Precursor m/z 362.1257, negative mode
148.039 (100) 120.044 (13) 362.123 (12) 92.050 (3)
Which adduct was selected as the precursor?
[M-H]-
What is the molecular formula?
C19H17N5O3
What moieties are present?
amide, benzene ring, pyridine, pyrazole
Inferred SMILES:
Cn1nc(-c2cccnc2)cc1CNC(=O)Cn1c(=O)oc2ccccc21
Instrument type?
Orbitrap ID-X
Collision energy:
NCE 20
